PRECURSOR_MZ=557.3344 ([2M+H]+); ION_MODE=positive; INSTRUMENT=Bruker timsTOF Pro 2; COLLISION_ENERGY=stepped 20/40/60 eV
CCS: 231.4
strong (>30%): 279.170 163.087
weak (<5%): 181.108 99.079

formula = C15H22N2O3
groups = ester; imidazole
smiles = Cc1nc(C(=O)OCC2CCCCO2)c2n1CCCC2
